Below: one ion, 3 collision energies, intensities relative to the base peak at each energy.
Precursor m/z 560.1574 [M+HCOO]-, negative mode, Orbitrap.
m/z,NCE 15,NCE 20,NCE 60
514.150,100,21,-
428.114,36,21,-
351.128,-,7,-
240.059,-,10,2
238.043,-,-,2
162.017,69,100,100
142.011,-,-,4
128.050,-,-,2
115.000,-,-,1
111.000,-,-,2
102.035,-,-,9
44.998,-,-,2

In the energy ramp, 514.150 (C27H24ClF3N3O2-) starts as the base peak and 162.017 (C6H3F3NO-) ends as it.
1. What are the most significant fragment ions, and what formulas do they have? 514.150 C27H24ClF3N3O2-; 240.059 C15H11ClN-; 162.017 C6H3F3NO-
2. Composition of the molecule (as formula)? C27H25ClF3N3O2
3. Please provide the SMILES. CC(NC(=O)C(C)(C)Oc1ccc(C(F)(F)F)cn1)C(Cc1ccc(Cl)cc1)c1cccc(C#N)c1
